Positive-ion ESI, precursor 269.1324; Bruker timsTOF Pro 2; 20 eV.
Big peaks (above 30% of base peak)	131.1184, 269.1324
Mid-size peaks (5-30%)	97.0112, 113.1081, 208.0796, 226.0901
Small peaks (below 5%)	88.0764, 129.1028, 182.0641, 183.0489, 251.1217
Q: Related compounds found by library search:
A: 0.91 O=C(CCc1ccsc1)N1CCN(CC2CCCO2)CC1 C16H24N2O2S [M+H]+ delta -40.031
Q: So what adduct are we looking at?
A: [M+H]+
Q: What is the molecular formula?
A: C13H20N2O2S
Q: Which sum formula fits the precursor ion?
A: C13H21N2O2S+
Q: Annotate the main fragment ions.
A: 226.0901 C11H16NO2S+, 208.0796 C11H14NOS+, 131.1184 C6H15N2O+, 113.1081 C6H13N2+, 97.0112 C5H5S+
Q: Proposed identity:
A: 1-[4-(2-hydroxyethyl)piperazin-1-yl]-3-(thiophen-2-yl)propan-1-one
Q: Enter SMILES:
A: O=C(CCc1cccs1)N1CCN(CCO)CC1
